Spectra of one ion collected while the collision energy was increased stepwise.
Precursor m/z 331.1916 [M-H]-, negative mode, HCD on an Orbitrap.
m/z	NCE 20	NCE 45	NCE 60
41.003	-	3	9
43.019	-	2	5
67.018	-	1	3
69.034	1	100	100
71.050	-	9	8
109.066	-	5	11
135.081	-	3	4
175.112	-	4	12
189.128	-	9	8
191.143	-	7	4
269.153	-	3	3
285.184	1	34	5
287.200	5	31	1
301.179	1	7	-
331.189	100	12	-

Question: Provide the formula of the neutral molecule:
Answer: C20H28O4
Question: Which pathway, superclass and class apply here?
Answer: Terpenoids; Diterpenoids; Colensane and Clerodane diterpenoids
Question: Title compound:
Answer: 5-[2-(FURAN-3-YL)ETHYL]-8-HYDROXY-5,6,8A-TRIMETHYL-3,4,4A,6,7,8-HEXAHYDRONAPHTHALENE-1-CARBOXYLIC ACID
Question: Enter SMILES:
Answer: CC1CC(O)C2(C)C(C(=O)O)=CCCC2C1(C)CCc1ccoc1
